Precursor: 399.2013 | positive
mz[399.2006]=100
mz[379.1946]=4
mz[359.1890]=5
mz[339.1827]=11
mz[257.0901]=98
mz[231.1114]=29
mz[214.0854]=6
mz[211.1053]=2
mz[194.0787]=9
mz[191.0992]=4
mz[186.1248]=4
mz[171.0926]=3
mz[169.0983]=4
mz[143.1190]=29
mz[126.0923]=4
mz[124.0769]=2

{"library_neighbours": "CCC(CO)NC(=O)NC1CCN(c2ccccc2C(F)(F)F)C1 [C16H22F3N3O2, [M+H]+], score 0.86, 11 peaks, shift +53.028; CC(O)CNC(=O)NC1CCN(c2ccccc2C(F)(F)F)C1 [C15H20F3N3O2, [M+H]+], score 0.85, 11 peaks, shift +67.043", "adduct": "[M+H]+", "formula": "C19H25F3N4O2", "fragments": "359.1890 C19H24FN4O2+; 339.1827 C19H23N4O2+; 257.0901 C12H12F3N2O+; 231.1114 C11H14F3N2+; 143.1190 C7H15N2O+", "smiles": "CC(=O)N1CCC(NC(=O)NC2CCN(c3ccccc3C(F)(F)F)C2)CC1", "name": "1-(1-acetylpiperidin-4-yl)-3-{1-[2-(trifluoromethyl)phenyl]pyrrolidin-3-yl}urea", "instrument": "Bruker timsTOF Pro 2", "collision_energy": "20 eV", "ccs": "192.4"}
